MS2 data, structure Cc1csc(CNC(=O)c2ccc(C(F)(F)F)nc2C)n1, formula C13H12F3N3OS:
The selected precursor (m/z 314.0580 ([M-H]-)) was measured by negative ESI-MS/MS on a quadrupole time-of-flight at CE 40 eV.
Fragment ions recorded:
strong (>30%): 160.0378 [C7H5F3N-] 98.0071 [C4H4NS-]
weak (<5%): 68.9961 [CF3-]
